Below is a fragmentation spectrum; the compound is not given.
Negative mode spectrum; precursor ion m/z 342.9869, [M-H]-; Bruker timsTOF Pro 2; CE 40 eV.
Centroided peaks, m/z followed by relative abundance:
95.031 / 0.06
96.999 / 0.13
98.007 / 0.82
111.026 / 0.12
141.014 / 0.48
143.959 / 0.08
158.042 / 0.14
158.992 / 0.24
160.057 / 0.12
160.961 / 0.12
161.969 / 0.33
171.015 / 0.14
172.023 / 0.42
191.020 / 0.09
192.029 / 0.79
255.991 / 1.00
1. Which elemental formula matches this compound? C12H9FN2O5S2
2. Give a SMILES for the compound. NC(=O)c1sccc1NS(=O)(=O)c1cc(F)cc(C(=O)O)c1
3. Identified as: 3-[(2-carbamoylthiophen-3-yl)sulfamoyl]-5-fluorobenzoic acid
